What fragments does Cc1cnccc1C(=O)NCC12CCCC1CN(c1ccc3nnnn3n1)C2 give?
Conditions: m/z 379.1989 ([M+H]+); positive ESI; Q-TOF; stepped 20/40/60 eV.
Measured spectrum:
+ [below 5%]: 95.086 [C7H11+] | ++ [5-30%]: 92.050 [C6H6N+]; 110.097 [C7H12N+]; 122.097 [C8H12N+]; 137.072 [C7H9N2O+]; 145.077 [C9H9N2+]; 146.085 [C9H10N2+]; 149.072 [C8H9N2O+]; 160.113; 187.123 [C12H15N2+]; 296.176; 323.187; 351.194 | +++ [above 30% of base peak]: 120.045 [C7H6NO+]; 258.161 [C15H20N3O+]; 379.199 [C19H23N8O+]
Ion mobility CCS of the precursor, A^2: 183.3
